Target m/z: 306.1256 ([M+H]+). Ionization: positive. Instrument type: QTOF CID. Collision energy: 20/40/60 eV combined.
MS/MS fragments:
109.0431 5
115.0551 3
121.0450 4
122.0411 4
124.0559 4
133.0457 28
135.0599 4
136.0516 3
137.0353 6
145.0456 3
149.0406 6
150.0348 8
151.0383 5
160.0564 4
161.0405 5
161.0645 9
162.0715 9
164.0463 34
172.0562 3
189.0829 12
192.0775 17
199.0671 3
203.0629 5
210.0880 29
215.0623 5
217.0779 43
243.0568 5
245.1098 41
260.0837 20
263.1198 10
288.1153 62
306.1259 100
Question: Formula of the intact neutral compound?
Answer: C15H16FN3O3
Question: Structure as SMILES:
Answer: O=C1NC2=C(C(=O)N(CCCO)C2)C(c2ccc(F)cc2)N1
